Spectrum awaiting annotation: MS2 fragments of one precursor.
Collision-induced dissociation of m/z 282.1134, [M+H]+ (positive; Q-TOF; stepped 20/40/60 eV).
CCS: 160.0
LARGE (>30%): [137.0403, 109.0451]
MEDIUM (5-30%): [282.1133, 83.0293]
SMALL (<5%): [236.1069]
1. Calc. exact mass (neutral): 281.1063
2. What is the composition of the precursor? C14H17FNO4+
3. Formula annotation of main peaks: 137.0403 C8H6FO+; 109.0451 C7H6F+
4. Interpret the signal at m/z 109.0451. C7H6F+
5. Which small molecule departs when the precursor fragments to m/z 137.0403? C6H11NO3
6. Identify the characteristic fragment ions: 109.0451 = fluorobenzyl
7. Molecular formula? C14H16FNO4
8. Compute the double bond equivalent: 7
9. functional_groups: carboxylic acid, amide, methoxy, benzene ring, pyrrolidine, aryl fluoride
10. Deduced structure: COC1(C(=O)O)CCN(C(=O)c2cccc(F)c2C)C1
11. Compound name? 1-(3-fluoro-2-methylbenzoyl)-3-methoxypyrrolidine-3-carboxylic acid
